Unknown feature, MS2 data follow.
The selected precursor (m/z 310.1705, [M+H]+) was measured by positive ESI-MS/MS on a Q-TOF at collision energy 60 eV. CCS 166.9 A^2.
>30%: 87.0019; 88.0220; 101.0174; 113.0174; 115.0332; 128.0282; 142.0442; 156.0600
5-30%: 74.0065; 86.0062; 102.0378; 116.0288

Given [M+H]+, one obtains M = 310.1705 - 1.0073 = 309.1632 Da.
The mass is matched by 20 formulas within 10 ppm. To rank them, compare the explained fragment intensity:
C11H24FN5O2S -0.8 ppm, 100%
C12H28N3O2PS -2.5 ppm, 100%
C14H23N5OS +2.9 ppm, 100%
Parsimony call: C14H23N5OS (+2.9 ppm, RDBE 6) beats C11H24FN5O2S, which covers the fragments equally but needs more heteroatom kinds.
Which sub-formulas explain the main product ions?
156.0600 C6H10N3S+, loss of C8H14N2O
142.0442 C5H8N3S+, loss of C9H16N2O
128.0282 C4H6N3S+, loss of C10H18N2O
116.0288 C3H6N3S+, loss of C11H18N2O
113.0174 C4H5N2S+, loss of C10H19N3O
101.0174 C3H5N2S+, loss of C11H19N3O
87.0019 C2H3N2S+, loss of C12H21N3O
The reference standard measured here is N-(cyclobutylmethyl)-4-(3-methyl-1,2,4-thiadiazol-5-yl)-1,4-diazepane-1-carboxamide, C14H23N5OS, Cc1nsc(N2CCCN(C(=O)NCC3CCC3)CC2)n1.
